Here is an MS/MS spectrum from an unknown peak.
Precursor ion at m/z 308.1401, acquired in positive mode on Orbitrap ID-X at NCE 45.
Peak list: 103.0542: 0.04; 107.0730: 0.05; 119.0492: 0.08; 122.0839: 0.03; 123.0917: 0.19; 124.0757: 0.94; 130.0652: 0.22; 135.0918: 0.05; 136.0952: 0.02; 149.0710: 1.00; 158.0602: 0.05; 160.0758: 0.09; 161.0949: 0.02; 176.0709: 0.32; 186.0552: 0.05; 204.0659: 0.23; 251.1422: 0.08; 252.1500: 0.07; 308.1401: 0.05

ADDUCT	[M+H]+
FORMULA	C18H17N3O2
SMILES	Cc1ccc(-c2ocnc2C(=O)Nc2cc(C)nc(C)c2)cc1
